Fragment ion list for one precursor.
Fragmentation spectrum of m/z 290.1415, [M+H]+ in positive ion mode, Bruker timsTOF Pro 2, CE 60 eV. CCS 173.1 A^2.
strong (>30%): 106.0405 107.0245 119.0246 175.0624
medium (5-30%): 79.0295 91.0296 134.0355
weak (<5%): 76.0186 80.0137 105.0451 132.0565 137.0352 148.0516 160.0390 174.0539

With [M+H]+ as the ion type, we get M = 290.1415 - 1.0073 = 289.1342.
Exam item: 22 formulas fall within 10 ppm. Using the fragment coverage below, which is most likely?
C6H18ClF2N9 +0.2 ppm, 38%
C14H16FN5O +1.2 ppm, 98%
C14H24FNS2 +2.8 ppm, 39%
C11H17F2N5O2 -2.8 ppm, 35%
The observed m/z 107.0245 matches C5H3N2O+, which is contained in C14H16FN5O and absent from C14H24FNS2.
C14H16FN5O accounts for the largest share of fragment intensity and is selected (+1.2 ppm, RDBE 9).
Explained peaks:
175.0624 C8H7N4O+, loss of C6H10FN
160.0390 C7H4N4O+, loss of C7H13FN
107.0245 C5H3N2O+, loss of C9H14FN3
Substructures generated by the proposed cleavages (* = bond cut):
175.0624 *C(=O)Nc1ccc2nc(C)nn2c1
160.0390 *C(=O)Nc1ccc2nc(*)nn2c1
Which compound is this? 3-cyclopropyl-3-fluoro-N-{2-methyl-[1,2,4]triazolo[1,5-a]pyridin-6-yl}azetidine-1-carboxamide, C14H16FN5O, SMILES Cc1nc2ccc(NC(=O)N3CC(F)(C4CC4)C3)cn2n1.
